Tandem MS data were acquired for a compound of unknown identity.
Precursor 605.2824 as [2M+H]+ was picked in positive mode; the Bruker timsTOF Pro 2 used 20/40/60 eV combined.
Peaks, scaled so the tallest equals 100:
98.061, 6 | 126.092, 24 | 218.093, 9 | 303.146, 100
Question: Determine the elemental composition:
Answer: C15H18N4O3
Question: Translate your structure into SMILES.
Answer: N#Cc1cn(C2CC2)c(=O)n(CCCN2CCCC2=O)c1=O
